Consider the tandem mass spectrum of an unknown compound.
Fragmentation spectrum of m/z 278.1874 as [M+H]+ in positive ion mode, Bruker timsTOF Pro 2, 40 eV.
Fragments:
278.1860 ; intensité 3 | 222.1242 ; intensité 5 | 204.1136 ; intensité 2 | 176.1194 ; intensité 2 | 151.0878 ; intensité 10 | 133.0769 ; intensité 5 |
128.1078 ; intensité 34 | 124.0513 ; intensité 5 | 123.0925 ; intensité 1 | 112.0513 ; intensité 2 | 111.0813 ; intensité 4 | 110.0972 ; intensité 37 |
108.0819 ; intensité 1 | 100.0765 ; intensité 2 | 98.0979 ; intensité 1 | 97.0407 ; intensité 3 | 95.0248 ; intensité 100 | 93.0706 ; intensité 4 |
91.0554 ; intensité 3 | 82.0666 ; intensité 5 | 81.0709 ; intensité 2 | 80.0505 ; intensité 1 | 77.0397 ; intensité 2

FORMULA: C15H23N3O2
NAME: 1-[1-(2-methylpropyl)-1H-pyrazole-5-carbonyl]-7-oxa-1-azaspiro[4.4]nonane
SMILES: CC(C)Cn1nccc1C(=O)N1CCCC12CCOC2
